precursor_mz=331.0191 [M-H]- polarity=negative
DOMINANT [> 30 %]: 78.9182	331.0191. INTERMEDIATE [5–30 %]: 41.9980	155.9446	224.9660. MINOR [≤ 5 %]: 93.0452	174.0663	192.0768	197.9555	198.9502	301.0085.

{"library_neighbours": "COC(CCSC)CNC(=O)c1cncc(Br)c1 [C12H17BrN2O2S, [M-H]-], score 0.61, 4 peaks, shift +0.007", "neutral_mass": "332.0273", "formula": "C14H13BrN4O", "fragments": "224.9660 C8H6BrN2O-, 155.9446 C5H3BrN-, 78.9182 Br-", "diagnostic_ions": "78.9182 = bromide, 41.9980 = cyanate", "rdbe": "10", "smiles": "O=C(NC1CN(c2ccccn2)C1)c1cncc(Br)c1", "instrument": "Orbitrap ID-X", "collision_energy": "stepped or merged NCE 20/30/60"}
